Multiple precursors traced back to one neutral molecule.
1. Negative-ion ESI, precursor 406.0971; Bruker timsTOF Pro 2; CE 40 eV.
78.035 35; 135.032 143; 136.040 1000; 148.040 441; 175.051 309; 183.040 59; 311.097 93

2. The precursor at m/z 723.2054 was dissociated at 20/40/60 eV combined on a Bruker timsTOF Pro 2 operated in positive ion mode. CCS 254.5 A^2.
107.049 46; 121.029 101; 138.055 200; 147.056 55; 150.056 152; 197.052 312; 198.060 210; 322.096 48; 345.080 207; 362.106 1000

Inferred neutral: 361.0989 from 406.0971 as [M+HCOO]-; 361.0991 from 723.2054 as [2M+H]+
So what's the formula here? C16H13F2N5O3
Determine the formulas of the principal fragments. from the [M+HCOO]- precursor, 148.040 C8H6NO2-, 136.040 C7H6NO2-
Substance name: 4-({1-[4-(difluoromethoxy)phenyl]-1H-1,2,3,4-tetrazol-5-yl}methoxy)benzamide
Structure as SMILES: NC(=O)c1ccc(OCc2nnnn2-c2ccc(OC(F)F)cc2)cc1
